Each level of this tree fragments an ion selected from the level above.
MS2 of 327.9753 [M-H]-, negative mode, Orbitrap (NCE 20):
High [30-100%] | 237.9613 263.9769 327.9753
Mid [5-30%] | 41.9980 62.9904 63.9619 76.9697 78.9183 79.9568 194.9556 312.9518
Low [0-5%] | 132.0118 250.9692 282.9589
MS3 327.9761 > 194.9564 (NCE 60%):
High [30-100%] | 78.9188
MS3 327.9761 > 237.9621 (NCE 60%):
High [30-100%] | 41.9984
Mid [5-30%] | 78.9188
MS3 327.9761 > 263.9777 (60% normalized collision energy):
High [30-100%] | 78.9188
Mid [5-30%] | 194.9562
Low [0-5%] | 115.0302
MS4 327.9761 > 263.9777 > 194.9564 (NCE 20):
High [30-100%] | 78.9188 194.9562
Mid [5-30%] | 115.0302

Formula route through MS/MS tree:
C11H11BrN3O2S- -(C4H7NO2S)-> C7H4BrN2-
C11H11BrN3O2S- -(C3H6OS)-> C8H5BrN3O-
C11H11BrN3O2S- -(CH4OS)-> C10H7BrN3O- -(C3H3NO)-> C7H4BrN2-
What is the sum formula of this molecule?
C11H12BrN3O2S
Predicted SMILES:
C[S+]([O-])CCNC(=O)c1ccc2c(Br)cnn2c1
